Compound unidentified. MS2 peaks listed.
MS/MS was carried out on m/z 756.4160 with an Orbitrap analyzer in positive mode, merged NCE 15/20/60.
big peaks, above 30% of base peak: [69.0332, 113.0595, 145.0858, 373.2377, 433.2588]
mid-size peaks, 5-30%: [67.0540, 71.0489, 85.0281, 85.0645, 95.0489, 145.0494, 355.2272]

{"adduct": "[M+NH4]+", "formula": "C38H58O14", "name": "Urechitoxin", "smiles": "COC1CC(OC2CCC3(C)C(CCC4C3CCC3(C)C(C5=CC(=O)OC5)C(OC(C)=O)CC43O)C2)OC(C)C1OC1OC(CO)C(O)C(O)C1O"}
